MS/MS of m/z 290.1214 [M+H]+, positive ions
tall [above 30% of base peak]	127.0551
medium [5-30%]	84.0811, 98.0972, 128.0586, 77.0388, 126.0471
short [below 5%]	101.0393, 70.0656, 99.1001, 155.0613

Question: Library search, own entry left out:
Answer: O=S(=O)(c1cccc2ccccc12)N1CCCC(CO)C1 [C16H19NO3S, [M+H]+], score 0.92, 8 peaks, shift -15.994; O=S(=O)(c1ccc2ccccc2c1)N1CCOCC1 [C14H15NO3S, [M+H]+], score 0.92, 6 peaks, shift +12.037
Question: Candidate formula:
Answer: C16H19NO2S
Question: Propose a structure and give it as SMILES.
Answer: c1cc2ccccc2cc1S(=O)(=O)N1CCCC(C)C1
Question: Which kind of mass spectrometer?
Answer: Bruker timsTOF Pro 2
Question: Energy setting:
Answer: 60 eV
Question: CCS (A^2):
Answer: 164.3
